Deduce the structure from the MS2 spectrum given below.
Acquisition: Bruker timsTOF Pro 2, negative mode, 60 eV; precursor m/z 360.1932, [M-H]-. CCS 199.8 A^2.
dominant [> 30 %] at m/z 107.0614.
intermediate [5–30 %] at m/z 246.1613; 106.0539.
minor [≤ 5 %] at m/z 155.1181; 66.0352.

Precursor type [M-H]-; M(neutral) = 360.1932 + 1.0073 = 361.2005 Da.
Candidates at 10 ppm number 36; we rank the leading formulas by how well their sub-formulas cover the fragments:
C19H27N3O4 +0.9 ppm, 100%
C20H23N7 -2.8 ppm, 100%
C19H28ClN5 -7.9 ppm, 100%
Spectrum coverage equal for C19H27N3O4 and C20H23N7. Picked C19H27N3O4, +0.9 ppm, RDBE 8.
Product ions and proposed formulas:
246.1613 C14H20N3O-, loss of C5H6O3
155.1181 C8H15N2O-, loss of C11H11NO3
107.0614 C6H7N2-, loss of C13H19NO4
106.0539 C6H6N2-, loss of C13H20NO4
Substructure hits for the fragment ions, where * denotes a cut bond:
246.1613 *Nc1cccc(NC(=O)CN2CCCCCC2)c1
155.1181 *NC(=O)CN1CCCCCC1
107.0614 *Nc1cccc(N*)c1
106.0539 *Nc1cccc(N*)c1
Hit: 2-({3-[2-(azepan-1-yl)acetamido]phenyl}carbamoyl)-2,2-dimethylacetic acid, C19H27N3O4, CC(C)(C(=O)O)C(=O)Nc1cccc(NC(=O)CN2CCCCCC2)c1
